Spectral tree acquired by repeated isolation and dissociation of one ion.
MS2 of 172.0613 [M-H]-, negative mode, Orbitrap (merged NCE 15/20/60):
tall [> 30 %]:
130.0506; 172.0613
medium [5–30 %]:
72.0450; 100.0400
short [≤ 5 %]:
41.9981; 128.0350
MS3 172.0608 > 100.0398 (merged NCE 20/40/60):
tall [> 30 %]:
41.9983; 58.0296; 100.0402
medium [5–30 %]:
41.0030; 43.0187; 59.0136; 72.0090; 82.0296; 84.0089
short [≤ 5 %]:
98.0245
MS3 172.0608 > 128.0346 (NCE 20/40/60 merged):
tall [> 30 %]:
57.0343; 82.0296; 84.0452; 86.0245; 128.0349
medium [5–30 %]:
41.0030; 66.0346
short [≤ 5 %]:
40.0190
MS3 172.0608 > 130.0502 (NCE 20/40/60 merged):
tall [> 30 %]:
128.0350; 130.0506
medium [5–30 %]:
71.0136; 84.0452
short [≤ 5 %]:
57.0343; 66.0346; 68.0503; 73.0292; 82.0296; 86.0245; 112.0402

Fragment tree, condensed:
C7H10NO4- -(C3H4O2)-> C4H6NO2-
C7H10NO4- -(C2H4O)-> C5H6NO3-
C7H10NO4- -(C2H2O)-> C5H8NO3-
{"formula": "C7H11NO4", "class": "Amino acids, peptides, and analogues", "name": "Oxaceprol", "smiles": "CC(=O)N1CC(O)CC1C(=O)O"}
